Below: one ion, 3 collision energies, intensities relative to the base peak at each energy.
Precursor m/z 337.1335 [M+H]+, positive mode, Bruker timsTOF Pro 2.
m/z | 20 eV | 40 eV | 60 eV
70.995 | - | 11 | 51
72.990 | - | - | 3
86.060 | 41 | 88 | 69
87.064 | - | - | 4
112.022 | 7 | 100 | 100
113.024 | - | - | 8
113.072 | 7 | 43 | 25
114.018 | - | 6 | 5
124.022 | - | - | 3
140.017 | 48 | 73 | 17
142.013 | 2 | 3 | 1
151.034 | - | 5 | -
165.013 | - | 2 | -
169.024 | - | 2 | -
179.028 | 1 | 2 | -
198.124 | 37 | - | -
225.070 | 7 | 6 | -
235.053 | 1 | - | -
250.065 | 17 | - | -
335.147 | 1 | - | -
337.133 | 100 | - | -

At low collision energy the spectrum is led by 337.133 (C15H21N4O3S+); at high energy, 112.022 (C5H6NS+) takes over.
Note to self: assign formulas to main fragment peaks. 198.124 C9H16N3O2+, 140.017 C6H6NOS+, 113.072 C5H9N2O+, 112.022 C5H6NS+, 86.060 C4H8NO+
Which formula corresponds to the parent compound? C15H20N4O3S
In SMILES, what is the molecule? Cc1nc(CC(=O)N2CCOCC2c2nnc(C(C)C)o2)cs1
